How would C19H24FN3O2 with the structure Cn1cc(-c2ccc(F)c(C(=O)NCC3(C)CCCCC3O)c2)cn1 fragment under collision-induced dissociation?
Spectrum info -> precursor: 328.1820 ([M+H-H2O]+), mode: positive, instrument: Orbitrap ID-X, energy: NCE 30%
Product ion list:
high, over 30%: 203.0612
mid, 5 to 30%: 109.1007,177.0821,178.1337,220.0879
low, up to 5%: 67.0538
